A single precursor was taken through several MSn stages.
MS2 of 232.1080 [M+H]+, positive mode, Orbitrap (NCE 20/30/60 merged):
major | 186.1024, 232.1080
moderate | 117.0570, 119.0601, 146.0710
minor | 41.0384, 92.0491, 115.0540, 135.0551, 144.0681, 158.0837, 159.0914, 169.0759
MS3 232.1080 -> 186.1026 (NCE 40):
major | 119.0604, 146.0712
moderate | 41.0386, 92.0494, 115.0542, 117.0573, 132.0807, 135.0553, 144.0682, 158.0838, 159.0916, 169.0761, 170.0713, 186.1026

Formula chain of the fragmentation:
C12H14N3O2+ -(CH2O2)-> C11H12N3+
formula	C12H13N3O2
smiles	Cc1cnc2c(c1)c(C1CC1)nn2CC(=O)O
